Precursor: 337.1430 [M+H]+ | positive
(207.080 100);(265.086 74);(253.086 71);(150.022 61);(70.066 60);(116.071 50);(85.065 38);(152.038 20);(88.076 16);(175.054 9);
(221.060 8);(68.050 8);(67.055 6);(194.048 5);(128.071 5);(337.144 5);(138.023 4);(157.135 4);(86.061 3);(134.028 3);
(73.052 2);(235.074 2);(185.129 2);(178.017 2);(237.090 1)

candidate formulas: C13H24N2O6S (+0.6 ppm), C16H21ClN4O2 (+1.2 ppm), C14H17F5N4 (-4.8 ppm), C17H24N2OS2 (+8.1 ppm), C15H26FO3PS (+9.8 ppm); 63 CHNOPSFCl formulas within 10 ppm
formula: C13H24N2O6S
fragments: 265.086 C9H17N2O5S+; 253.086 C8H17N2O5S+; 207.080 C7H15N2O3S+; 150.022 C4H8NO3S+; 70.066 C4H8N+
smiles: COCCN(C1CCOCC1)S(=O)(=O)N1CCCC1C(=O)O
instrument: Bruker timsTOF Pro 2
collision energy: 20/40/60 eV combined
ccs: 168.2
